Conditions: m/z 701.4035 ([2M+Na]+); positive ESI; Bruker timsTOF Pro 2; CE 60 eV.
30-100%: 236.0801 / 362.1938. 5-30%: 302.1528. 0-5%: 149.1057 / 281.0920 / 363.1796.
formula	C19H25N5O
fragments	362.1938 C19H25N5NaO+, 236.0801 C12H11N3NaO+, 149.1057 C7H14N2Na+
groups	tertiary amine, urea, benzene ring, piperazine, imidazole
smiles	O=C(NCc1nccn1Cc1ccccc1)N1CCN(C2CC2)CC1
